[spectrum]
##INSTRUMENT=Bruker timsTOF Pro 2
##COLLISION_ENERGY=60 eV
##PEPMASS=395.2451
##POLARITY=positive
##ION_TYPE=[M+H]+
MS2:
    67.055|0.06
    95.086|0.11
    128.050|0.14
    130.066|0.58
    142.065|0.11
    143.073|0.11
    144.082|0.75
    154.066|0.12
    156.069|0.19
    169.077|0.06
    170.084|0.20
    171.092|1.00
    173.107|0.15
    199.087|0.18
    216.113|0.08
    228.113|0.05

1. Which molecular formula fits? C23H30N4O2
2. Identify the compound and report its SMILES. CC(=O)N1CCN(C(=O)c2cc(N(C)C)nc3ccccc23)CC12CCCCC2
